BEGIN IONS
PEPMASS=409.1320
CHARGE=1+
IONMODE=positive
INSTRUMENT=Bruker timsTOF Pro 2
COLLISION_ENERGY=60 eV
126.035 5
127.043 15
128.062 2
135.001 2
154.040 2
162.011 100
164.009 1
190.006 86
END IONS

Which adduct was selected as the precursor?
[M+H]+
Deduce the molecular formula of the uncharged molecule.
C23H21ClN2O3
Which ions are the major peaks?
190.006 C10H5ClNO+; 162.011 C9H5ClN+; 127.043 C9H5N+
Proposed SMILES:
COC(=O)C1(c2ccccc2)CCN(C(=O)c2cc(Cl)cc3cccnc23)CC1
